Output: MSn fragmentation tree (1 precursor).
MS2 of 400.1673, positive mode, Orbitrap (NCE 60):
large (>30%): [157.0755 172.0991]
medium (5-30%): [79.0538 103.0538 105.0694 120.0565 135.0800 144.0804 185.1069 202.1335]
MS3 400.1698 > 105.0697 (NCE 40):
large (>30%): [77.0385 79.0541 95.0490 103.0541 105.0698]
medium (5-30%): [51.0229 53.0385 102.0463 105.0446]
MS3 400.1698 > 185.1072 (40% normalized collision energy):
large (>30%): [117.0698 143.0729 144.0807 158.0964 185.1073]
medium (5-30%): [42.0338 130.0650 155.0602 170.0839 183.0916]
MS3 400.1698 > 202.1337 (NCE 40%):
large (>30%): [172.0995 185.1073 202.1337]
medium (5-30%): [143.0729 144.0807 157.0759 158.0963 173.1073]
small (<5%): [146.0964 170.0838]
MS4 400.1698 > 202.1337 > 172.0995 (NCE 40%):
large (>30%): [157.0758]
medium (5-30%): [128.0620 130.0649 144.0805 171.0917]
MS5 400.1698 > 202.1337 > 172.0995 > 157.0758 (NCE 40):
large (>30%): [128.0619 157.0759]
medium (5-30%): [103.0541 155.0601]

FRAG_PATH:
C21H26N3O3S+ -(C13H17N3O3S)-> C8H9+
C21H26N3O3S+ -(C9H13NO3S)-> C12H13N2+
C21H26N3O3S+ -(C9H10O3S)-> C12H16N3+ -(CH4N)-> C11H12N2+ -(CH3)-> C10H9N2+
Fragmented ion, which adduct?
[M+H]+
Formula:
C21H25N3O3S
Structure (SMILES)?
COc1ccc(CCS(=O)(=O)NCCc2ccc(-c3ccnn3C)cc2)cc1
